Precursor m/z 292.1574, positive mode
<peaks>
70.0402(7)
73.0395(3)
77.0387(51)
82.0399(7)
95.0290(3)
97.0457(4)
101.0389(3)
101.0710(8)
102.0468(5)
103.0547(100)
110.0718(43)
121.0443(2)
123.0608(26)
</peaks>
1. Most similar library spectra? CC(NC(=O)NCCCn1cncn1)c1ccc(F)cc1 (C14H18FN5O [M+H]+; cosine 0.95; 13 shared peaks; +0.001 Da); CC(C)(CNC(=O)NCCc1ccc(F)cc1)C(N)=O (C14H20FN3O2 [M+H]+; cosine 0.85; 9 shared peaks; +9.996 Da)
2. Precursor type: [M+H]+
3. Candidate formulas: C13H25NO4S (-1.1 ppm), C11H19F2N5O2 (-1.9 ppm), C14H18FN5O (+2.0 ppm), C12H23FN3O2P (-3.7 ppm); 16 CHNOPSFCl formulas within 10 ppm
4. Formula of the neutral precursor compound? C14H18FN5O
5. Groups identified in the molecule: urea, benzene ring, aryl fluoride
6. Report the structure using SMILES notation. CC(NC(=O)NCCCn1cncn1)c1ccccc1F
7. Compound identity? 1-[1-(2-fluorophenyl)ethyl]-3-[3-(1H-1,2,4-triazol-1-yl)propyl]urea
8. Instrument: Bruker timsTOF Pro 2
9. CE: 60 eV
10. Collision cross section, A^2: 163.2
